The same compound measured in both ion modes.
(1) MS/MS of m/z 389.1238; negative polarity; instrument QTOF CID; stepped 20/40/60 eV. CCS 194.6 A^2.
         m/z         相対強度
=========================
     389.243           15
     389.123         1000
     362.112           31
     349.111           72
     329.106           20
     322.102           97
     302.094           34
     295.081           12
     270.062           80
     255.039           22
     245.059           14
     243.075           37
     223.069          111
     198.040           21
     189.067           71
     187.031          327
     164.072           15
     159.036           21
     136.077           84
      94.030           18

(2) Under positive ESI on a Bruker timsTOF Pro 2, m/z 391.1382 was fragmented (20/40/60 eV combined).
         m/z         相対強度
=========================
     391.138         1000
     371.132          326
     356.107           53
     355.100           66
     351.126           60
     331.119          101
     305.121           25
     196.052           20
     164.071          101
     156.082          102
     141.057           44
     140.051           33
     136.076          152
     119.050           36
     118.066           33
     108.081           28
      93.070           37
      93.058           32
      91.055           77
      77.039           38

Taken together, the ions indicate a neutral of 390.1311 from 389.1238 as [M-H]-; 390.1309 from 391.1382 as [M+H]+.
{"formula": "C19H17F3N4O2", "fragments": "from the [M-H]- precursor, 349.111 C19H14FN4O2-; 302.094 C18H12N3O2-; 136.077 C8H10NO-", "smiles": "CC(C)c1cc(C(=O)Nc2cnn(-c3ccccc3)c2C(F)(F)F)cc(O)n1", "name": "2-hydroxy-N-[1-phenyl-5-(trifluoromethyl)-1H-pyrazol-4-yl]-6-(propan-2-yl)pyridine-4-carboxamide"}
